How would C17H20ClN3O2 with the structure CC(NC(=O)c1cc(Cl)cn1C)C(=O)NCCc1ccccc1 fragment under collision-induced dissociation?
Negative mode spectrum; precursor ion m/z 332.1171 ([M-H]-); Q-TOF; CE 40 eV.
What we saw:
- moderate (5-30%): 91.055 114.010 217.098 217.103
- intense (>30%): 113.036 228.054
